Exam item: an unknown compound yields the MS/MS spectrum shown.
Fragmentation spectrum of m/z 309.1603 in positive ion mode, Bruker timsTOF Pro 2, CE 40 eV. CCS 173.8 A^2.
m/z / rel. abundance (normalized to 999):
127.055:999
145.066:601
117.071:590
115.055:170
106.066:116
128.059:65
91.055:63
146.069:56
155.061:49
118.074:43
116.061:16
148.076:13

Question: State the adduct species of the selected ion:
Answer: [M+H]+
Question: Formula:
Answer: C19H20N2O2
Question: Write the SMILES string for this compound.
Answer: NC(=O)CCN(C(=O)C1CC1c1ccccc1)c1ccccc1
Question: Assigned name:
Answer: 3-[N-phenyl-1-(2-phenylcyclopropyl)formamido]propanamide
